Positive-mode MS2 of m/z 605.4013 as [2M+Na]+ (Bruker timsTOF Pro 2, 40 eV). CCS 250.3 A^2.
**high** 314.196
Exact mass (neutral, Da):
291.2059
Molecular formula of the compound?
C15H25N5O
Q: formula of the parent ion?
C30H50N10NaO2+
What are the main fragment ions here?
314.196 C15H25N5NaO+
